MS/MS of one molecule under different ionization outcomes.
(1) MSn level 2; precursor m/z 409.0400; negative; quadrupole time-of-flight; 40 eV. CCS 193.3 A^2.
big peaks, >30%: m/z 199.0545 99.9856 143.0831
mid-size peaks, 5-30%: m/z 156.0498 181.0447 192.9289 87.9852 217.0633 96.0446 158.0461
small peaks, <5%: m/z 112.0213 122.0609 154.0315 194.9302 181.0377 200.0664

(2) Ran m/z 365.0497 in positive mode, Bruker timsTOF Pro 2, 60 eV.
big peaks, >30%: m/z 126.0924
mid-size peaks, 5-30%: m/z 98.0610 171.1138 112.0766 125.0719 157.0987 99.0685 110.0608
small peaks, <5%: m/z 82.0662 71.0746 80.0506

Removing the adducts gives 364.0418 from 409.0400 as [M+HCOO]-; 364.0424 from 365.0497 as [M+H]+.
1. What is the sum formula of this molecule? C14H18Cl2N2O3S
2. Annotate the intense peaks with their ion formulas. from the [M+HCOO]- precursor, 199.0545 C8H11N2O2S-; 192.9289 C6H3Cl2OS-; 181.0447 C8H9N2OS-; 156.0498 C7H10NOS-; 143.0831 C6H11N2O2-
3. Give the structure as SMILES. C(CS(=O)c1cc(Cl)ccc1Cl)N1CCC(O)(C(N)=O)CC1
